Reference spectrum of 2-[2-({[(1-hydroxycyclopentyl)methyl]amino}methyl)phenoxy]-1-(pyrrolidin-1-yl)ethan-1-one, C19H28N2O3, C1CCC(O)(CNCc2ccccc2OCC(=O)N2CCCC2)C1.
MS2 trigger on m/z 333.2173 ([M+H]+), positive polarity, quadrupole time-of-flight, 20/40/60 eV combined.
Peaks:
70.066 2.6 C4H8N+
84.081 26.4 C5H10N+
91.055 24.6 C7H7+
93.070 4.6 C7H9+
112.076 13.7 C6H10NO+
121.065 38.3 C8H9O+
190.123 26.8 C12H16NO+
218.118 36.0 C13H16NO2+
315.207 38.1 C19H27N2O2+
333.218 100.0 C19H29N2O3+
Ion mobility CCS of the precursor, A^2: 181.7
